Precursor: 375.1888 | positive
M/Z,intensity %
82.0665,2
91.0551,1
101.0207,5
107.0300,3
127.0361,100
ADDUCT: [M+H]+
FORMULA: C21H24F2N2O2
SMILES: Cc1ccc(OCC(=O)NC2CCN(Cc3ccc(F)c(F)c3)CC2)cc1
INSTRUMENT: Bruker timsTOF Pro 2
COLLISION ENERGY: 60 eV
CCS: 194.0
